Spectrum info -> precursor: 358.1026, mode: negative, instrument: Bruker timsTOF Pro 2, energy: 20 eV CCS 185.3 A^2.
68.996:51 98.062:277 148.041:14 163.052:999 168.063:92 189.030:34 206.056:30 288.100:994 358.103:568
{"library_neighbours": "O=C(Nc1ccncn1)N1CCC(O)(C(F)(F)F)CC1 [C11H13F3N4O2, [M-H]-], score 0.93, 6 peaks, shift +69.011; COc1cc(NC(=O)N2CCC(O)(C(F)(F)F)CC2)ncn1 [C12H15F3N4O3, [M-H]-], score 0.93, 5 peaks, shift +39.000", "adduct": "[M-H]-", "neutral_mass": "359.1093", "formula": "C15H16F3N3O4", "fragments": "288.100 C14H14N3O4-, 206.056 C9H8N3O3-, 189.030 C9H5N2O3-, 163.052 C8H7N2O2-, 98.062 C5H8NO-, 68.996 CF3-", "groups": "alcohol, urea, piperidine, furan, trifluoromethyl", "smiles": "Cc1occc1-c1cc(NC(=O)N2CCC(O)(C(F)(F)F)CC2)no1"}
